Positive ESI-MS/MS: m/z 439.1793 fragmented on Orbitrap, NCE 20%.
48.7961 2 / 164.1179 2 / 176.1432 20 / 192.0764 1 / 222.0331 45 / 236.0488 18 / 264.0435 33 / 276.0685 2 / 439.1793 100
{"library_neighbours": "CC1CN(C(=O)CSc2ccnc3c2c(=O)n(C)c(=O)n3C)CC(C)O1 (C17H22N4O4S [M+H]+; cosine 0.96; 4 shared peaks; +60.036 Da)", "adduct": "[M+H]+", "neutral_mass": "438.1726", "formula": "C23H26N4O3S", "fragments": "264.0435 C11H10N3O3S+, 236.0488 C10H10N3O2S+, 222.0331 C9H8N3O2S+, 176.1432 C12H18N+", "groups": "amide, thioether, benzene ring, pyridine, piperidine, pyrimidine", "smiles": "c12c(SCC(=O)N3CCC(Cc4ccccc4)CC3)ccnc1n(C)c(=O)n(C)c2=O"}
